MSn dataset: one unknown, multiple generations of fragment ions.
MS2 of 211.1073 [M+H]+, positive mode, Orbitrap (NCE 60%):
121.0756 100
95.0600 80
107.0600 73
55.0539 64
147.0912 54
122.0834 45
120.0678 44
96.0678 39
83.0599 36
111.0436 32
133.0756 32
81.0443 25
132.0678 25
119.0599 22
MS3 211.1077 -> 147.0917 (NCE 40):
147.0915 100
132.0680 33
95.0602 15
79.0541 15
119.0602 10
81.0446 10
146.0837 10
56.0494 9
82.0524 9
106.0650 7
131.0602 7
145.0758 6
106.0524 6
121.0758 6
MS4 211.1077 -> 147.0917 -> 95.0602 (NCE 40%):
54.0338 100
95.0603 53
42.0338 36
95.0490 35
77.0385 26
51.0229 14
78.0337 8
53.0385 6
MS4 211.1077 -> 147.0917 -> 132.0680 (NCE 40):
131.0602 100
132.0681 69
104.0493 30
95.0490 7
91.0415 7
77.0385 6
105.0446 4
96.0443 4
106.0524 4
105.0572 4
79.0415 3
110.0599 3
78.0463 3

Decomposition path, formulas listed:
C10H15N2O3+ -(CH4O3)-> C9H11N2+ -(C4H4)-> C5H7N2+
C10H15N2O3+ -(CH4O3)-> C9H11N2+ -(CH3)-> C8H8N2+
FORMULA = C10H14N2O3
SMILES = C1CCOC(c2nccn2C)C1C(=O)O
